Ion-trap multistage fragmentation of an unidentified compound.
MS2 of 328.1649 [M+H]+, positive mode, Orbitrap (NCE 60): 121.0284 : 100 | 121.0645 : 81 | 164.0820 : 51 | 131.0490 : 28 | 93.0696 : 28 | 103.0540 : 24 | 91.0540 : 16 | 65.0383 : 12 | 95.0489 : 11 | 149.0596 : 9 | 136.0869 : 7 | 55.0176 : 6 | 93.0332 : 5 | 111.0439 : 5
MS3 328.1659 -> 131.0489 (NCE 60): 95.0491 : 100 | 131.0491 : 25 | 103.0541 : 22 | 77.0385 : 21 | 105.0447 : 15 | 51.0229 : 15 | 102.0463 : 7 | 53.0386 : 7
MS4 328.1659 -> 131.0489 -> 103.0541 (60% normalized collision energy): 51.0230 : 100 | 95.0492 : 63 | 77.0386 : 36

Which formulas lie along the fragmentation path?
C18H22N3O3+ -(C9H15N3O2)-> C9H7O+ -(CO)-> C8H7+
Q: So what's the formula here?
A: C18H21N3O3
Q: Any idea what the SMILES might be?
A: CCOc1ccccc1C(=O)N1CCN(C)c2nc(OC)ccc21
